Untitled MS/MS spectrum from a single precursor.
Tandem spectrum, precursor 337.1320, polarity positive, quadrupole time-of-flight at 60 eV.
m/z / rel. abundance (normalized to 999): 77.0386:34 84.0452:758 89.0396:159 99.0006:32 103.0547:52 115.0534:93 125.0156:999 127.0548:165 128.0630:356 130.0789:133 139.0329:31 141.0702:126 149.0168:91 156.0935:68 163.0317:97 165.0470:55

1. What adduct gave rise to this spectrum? [M+H]+
2. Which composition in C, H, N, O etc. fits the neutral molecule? C17H21ClN2O3
3. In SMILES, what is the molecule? O=C1CCC(C(=O)NCC2(c3cccc(Cl)c3)CCOCC2)N1
